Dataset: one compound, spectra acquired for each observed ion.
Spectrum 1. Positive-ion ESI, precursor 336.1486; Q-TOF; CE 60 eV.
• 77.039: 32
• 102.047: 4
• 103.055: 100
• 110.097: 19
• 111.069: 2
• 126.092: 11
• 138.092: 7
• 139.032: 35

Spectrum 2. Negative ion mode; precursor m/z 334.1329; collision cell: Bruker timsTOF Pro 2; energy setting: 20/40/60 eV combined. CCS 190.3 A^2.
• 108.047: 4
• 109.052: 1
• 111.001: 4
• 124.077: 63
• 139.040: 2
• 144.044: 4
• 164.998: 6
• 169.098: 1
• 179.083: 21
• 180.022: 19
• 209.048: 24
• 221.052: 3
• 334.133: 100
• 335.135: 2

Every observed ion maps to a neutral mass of 335.1413 from 336.1486 as [M+H]+, 335.1402 from 334.1329 as [M-H]-.
{"formula": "C17H22ClN3O2", "fragments": "from the [M-H]- precursor, 209.048 C10H10ClN2O-; 180.022 C9H7ClNO-; 179.083 C9H11N2O2-; 164.998 C8H4ClNO-; 124.077 C7H10NO-", "smiles": "C(NC(=O)NC(C)c1ccc(Cl)cc1)c1nc(C(C)(C)C)co1"}
